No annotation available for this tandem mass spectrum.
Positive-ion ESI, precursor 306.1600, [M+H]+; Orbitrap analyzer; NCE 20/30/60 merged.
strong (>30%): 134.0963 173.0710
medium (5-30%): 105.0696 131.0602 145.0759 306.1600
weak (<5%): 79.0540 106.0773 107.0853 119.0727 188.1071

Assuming [M+H]+, subtracting the adduct gives 306.1600 - 1.0073 = 305.1527 Da for the neutral.
How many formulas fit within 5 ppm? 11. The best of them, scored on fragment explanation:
C19H19N3O -0.3 ppm, 100%
C16H20FN3O2 -4.0 ppm, 100%
C7H22F2N7O2P -4.4 ppm, 94%
Coverage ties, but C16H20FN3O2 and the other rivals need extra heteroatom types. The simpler C19H19N3O is right (-0.3 ppm; RDBE 12).
Interpreting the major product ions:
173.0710 C10H9N2O+, loss of C9H11N
145.0759 C9H9N2+, loss of C10H11NO
134.0963 C9H12N+, loss of C10H8N2O
131.0602 C8H7N2+, loss of C11H13NO
105.0696 C8H9+, loss of C11H11N3O
These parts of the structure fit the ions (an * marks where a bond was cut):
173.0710 *C(=O)CC(*)c1nc2ccccc2[nH]1
134.0963 *CN(*)c1cccc(C)c1C
131.0602 *C(*)c1nc2ccccc2[nH]1
105.0696 *c1cccc(C)c1C
Confirmed: Cc1cccc(N2CC(c3nc4ccccc4[nH]3)CC2=O)c1C (C19H19N3O).
